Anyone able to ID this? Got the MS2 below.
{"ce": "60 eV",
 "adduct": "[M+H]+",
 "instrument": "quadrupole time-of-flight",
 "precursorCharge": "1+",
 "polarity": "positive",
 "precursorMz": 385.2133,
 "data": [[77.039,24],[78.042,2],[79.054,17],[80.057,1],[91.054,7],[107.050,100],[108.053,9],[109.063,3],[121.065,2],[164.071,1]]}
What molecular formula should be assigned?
C22H28N2O4
Any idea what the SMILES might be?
CCN(CC(=O)Nc1ccc2c(c1)OCCO2)Cc1ccccc1OC(C)C
Record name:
N-(2,3-dihydro-1,4-benzodioxin-6-yl)-2-[ethyl({[2-(propan-2-yloxy)phenyl]methyl})amino]acetamide
